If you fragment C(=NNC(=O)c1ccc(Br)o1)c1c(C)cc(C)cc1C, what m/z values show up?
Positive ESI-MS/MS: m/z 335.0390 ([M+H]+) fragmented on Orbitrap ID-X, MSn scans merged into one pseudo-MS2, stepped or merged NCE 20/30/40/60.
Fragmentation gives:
strong (>30%): 335.040 [C15H16BrN2O2+] 189.950 [C5H5BrNO2+] 172.923 [C5H2BrO2+] 146.096 [C10H12N+] 131.073 [C9H9N+] 130.065 [C9H8N+]
medium (5-30%): 214.945 [C6H4BrN2O2+] 189.102 [C11H13N2O+] 159.939 [C4H3BrNO+] 119.085 [C9H11+] 116.933 [C3H2Br+] 103.054 [C8H7+] 95.049 91.054 [C7H7+] 77.038 [C6H5+] 66.010 [C4H2O+]
